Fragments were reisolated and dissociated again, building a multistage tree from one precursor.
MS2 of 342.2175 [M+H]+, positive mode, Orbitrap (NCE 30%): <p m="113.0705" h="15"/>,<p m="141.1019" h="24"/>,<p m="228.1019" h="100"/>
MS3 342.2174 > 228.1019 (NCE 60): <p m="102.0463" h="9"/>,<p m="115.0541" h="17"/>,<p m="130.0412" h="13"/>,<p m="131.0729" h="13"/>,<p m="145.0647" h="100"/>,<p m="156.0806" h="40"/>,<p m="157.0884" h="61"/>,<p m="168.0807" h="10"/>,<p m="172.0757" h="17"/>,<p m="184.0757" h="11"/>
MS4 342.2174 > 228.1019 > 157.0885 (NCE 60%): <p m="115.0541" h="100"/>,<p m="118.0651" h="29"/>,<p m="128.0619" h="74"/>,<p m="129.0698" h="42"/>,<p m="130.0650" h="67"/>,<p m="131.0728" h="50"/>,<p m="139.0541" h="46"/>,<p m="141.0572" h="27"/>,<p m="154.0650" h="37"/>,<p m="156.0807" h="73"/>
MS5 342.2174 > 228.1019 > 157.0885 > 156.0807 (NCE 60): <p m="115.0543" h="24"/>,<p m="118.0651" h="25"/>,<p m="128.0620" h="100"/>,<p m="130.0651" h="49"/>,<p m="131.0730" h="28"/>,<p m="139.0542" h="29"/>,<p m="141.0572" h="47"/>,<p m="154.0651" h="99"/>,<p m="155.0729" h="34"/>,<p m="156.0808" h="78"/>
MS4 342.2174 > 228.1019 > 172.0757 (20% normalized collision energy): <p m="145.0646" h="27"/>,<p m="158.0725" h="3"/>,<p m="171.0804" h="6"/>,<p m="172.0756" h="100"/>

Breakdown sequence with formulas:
C20H28N3O2+ -(C6H14N2)-> C14H14NO2+ -(C3H3O2)-> C11H11N+ -(H)-> C11H10N+
C20H28N3O2+ -(C6H14N2)-> C14H14NO2+ -(C3H4O)-> C11H10NO+
FORMULA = C20H27N3O2
NAME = 1-[1-ETHYL-4-(4-METHOXYPHENYL)-1H-PYRROLE-2-CARBONYL]-4-METHYL-1,4-DIAZEPANE
SMILES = CCn1cc(-c2ccc(OC)cc2)cc1C(=O)N1CCCN(C)CC1
